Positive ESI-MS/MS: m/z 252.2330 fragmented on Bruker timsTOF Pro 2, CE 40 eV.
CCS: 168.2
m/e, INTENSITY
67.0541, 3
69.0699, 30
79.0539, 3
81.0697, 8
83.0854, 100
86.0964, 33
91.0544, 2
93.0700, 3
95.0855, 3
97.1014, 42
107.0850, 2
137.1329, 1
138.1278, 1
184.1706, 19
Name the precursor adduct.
[M+H-H2O]+
Theoretical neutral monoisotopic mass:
269.2355
What's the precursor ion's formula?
C16H30NO+
Dominant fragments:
97.1014 C7H13+; 86.0964 C5H12N+; 83.0854 C6H11+
Peak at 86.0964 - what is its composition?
C5H12N+
Which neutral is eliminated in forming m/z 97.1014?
C9H17NO
Which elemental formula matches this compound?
C16H31NO2
Unsaturation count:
2
Functional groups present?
amide, alcohol
2D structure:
CCCCC1CCC(C(=O)NCC(C)(O)CC)CC1
